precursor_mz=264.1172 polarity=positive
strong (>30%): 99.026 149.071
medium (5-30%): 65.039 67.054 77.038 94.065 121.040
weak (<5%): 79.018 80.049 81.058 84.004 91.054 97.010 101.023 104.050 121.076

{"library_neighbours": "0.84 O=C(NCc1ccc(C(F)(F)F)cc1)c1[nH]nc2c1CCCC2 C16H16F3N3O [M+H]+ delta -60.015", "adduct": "[M+H-H2O]+", "candidate_formulas": "C13H16F5N (+0.7 ppm), C10H20FN3O3S (-1.6 ppm), C13H19N3O2S (+2.5 ppm), C18H16FNO (-3.9 ppm), C9H19N3O7 (-6.4 ppm); 20 CHNOPSFCl formulas within 10 ppm", "formula": "C13H19N3O2S", "name": "N-[(3-hydroxythiolan-3-yl)methyl]-4,5,6,7-tetrahydro-2H-indazole-3-carboxamide", "smiles": "O=C(NCC1(O)CCSC1)c1[nH]nc2c1CCCC2", "instrument": "Bruker timsTOF Pro 2", "collision_energy": "60 eV", "ccs": "160.2"}
